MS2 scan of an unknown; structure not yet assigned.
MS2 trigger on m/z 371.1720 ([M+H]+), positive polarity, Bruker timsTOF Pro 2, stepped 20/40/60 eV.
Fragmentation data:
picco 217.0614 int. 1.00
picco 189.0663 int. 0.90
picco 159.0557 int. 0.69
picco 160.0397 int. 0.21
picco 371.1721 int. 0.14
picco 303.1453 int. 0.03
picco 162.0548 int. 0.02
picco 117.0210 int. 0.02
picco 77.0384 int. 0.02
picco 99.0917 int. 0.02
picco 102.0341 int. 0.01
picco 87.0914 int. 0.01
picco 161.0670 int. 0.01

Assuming [M+H]+, subtracting the adduct gives 371.1720 - 1.0073 = 370.1647 Da for the neutral.
For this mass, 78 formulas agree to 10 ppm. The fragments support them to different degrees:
C12H22N10O2S -0.2 ppm, 100%
C19H22N4O4 +1.7 ppm, 100%
C14H23ClN8O2 +4.0 ppm, 100%
C13H23N8O3P +4.5 ppm, 100%
C17H19FN8O -5.0 ppm, 100%
Rather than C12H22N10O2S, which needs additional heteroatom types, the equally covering C19H22N4O4 is selected (+1.7 ppm, RDBE 11).
Main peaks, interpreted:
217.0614 C11H9N2O3+, loss of C8H14N2O
189.0663 C10H9N2O2+, loss of C9H14N2O2
160.0397 C9H6NO2+, loss of C10H17N3O2
159.0557 C9H7N2O+, loss of C10H16N2O3
Parts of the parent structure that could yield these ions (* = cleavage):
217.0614 *C(=O)Cn1cnc2cc(OC)ccc2c1=O
189.0663 *Cn1cnc2cc(OC)ccc2c1=O
159.0557 *Cn1cnc2cc(*)ccc2c1=O
Formula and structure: C19H22N4O4; COc1ccc2c(=O)n(CC(=O)N3CCN(C(=O)C4CC4)CC3)cnc2c1
